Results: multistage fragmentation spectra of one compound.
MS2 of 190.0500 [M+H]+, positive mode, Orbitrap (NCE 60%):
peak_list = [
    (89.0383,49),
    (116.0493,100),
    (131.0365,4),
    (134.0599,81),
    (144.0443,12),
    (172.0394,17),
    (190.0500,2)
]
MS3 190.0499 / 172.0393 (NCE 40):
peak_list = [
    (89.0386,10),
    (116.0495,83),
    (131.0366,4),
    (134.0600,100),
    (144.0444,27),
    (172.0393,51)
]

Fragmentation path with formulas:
C10H8NO3+, minus H2O gives C10H6NO2+
Q: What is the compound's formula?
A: C10H7NO3
Q: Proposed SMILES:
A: O=C(O)c1ccc2cccnc2c1O
